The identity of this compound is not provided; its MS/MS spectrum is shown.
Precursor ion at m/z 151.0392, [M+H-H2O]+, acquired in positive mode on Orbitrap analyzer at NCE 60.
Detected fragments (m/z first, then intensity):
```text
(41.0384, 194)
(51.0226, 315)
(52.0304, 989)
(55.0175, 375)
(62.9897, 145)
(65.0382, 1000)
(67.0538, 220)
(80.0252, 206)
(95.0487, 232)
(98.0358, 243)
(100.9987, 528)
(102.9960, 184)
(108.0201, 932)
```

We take [M+H-H2O]+, so the intact neutral weighs 151.0392 + 17.0033 = 168.0425 Da.
With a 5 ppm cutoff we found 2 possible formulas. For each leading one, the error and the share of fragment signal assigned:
C8H8O4 +1.4 ppm, 85%
C6H10F2OS +2.7 ppm, 49%
Result: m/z 108.0201 explained (C6H4O2+, C8H8O4); not explained (C6H10F2OS).
The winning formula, C8H8O4, shows a +1.4 ppm deviation and RDBE 5.
Main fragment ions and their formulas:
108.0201 C6H4O2+, loss of C2H3O
98.0358 C5H6O2+, loss of C3HO
95.0487 C6H7O+, loss of C2O2
80.0252 C5H4O+, loss of C3H3O2
67.0538 C5H7+, loss of C3O3
65.0382 C5H5+, loss of C3H2O3
For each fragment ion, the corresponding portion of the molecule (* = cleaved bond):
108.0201 *c1cc(*)c(O)c(O)c1
The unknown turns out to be 3,4-Dihydroxy-5-methoxybenzaldehyde; its formula is C8H8O4 and its SMILES is COc1cc(C=O)cc(O)c1O.
So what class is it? Phenols
Which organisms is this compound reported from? Pluchea indica
